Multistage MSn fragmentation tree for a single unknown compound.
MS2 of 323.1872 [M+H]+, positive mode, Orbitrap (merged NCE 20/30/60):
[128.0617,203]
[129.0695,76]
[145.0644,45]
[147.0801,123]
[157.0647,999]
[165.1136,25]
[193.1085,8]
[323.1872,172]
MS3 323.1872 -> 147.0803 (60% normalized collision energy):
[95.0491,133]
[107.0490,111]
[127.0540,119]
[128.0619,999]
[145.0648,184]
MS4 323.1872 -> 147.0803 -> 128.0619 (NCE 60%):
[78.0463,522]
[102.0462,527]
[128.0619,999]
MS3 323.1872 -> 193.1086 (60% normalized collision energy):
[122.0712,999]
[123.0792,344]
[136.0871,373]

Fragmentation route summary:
C19H23N4O+ -(C10H10)-> C9H13N4O+
- Elemental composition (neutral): C19H22N4O
- SMILES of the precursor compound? Cn1cnnc1C1CCN(C(=O)c2ccc3c(c2)CCC=C3)CC1
